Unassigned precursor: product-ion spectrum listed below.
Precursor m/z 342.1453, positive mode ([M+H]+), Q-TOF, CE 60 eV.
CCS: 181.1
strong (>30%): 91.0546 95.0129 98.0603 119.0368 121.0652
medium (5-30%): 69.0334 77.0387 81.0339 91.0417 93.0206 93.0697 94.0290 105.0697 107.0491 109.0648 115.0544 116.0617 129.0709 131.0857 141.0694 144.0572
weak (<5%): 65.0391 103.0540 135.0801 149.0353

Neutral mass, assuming [M+H]+: 342.1453 - 1.0073 = 341.1380 Da.
Mass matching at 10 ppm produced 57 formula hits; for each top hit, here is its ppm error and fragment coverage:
C11H19N9O2S -0.6 ppm, 100%
C18H19N3O4 +1.4 ppm, 100%
C15H20FN3O5 -2.0 ppm, 100%
Coverage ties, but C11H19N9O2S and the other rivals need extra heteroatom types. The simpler C18H19N3O4 is right (+1.4 ppm; RDBE 11).
Formulas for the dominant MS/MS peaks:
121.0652 C8H9O+, loss of C10H11N3O3
98.0603 C5H8NO+, loss of C13H12N2O3
95.0129 C5H3O2+, loss of C13H17N3O2
94.0290 C5H4NO+, loss of C13H16N2O3
91.0546 C7H7+, loss of C11H13N3O4
We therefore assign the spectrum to Cc1ccccc1OCCCC(=O)NCc1noc(-c2ccco2)n1, a compound of formula C18H19N3O4.
